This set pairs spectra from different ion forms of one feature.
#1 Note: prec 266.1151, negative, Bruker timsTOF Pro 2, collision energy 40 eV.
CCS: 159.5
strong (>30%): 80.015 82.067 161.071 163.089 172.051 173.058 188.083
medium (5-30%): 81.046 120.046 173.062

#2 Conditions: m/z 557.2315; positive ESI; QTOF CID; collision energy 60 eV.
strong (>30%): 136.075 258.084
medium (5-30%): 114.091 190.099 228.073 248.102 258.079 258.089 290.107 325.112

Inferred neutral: 267.1224 from 266.1151 as [M-H]-, 267.1211 from 557.2315 as [2M+Na]+
Elemental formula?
C12H17N3O4
Fragment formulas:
from the [2M+Na]+ precursor, 258.084 C11H13N3NaO3+, 248.102 C12H14N3O3+, 190.099 C10H12N3O+, 114.091 C6H12NO+
Putative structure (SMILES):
COCC1(C(=O)O)CCCN1C(=O)c1cnn(C)c1
